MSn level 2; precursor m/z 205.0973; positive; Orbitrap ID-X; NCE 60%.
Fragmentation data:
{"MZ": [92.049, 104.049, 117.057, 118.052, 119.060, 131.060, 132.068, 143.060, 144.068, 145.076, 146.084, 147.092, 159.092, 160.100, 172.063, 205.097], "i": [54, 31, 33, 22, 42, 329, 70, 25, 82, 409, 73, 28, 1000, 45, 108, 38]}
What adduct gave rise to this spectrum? [M+H]+
State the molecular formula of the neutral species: C11H12N2O2
From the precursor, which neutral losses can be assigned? CH2O2 (formic acid (or H2O + CO)) to 159.092, C2H4O2 (acetic acid) to 145.076
SMILES: CCc1nc2ccccc2n1CC(=O)O
